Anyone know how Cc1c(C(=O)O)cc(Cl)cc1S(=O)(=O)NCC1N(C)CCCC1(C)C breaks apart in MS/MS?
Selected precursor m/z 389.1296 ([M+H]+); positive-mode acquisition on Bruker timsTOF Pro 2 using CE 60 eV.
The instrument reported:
126.1286 ... 1.000 [C8H16N+]
113.0162 ... 0.663
169.0057 ... 0.283 [C8H6ClO2+]
77.0395 ... 0.224 [C6H5+]
141.0111 ... 0.220
111.1049 ... 0.187 [C7H13N+]
110.0971 ... 0.142 [C7H12N+]
96.0815 ... 0.105 [C6H10N+]
98.0972 ... 0.069 [C6H12N+]
133.0292 ... 0.062 [C8H5O2+]
214.9574 ... 0.060 [C8H4ClO3S+]
125.1197 ... 0.042 [C8H15N+]
140.1441 ... 0.039 [C9H18N+]
105.0348 ... 0.027 [C7H5O+]
134.0376 ... 0.026
82.0659 ... 0.024 [C5H8N+]
Ion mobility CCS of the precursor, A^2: 190.9
